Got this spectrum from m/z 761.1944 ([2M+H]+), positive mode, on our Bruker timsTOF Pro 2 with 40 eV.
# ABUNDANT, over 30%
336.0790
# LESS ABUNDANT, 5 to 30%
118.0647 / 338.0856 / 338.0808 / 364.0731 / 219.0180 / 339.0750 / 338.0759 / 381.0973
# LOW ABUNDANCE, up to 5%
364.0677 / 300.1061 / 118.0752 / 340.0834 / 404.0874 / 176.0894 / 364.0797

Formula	C21H17ClN2O3
Smiles	NC(=O)C1Cc2ccccc2N1C(=O)COc1ccc(Cl)c2ccccc12
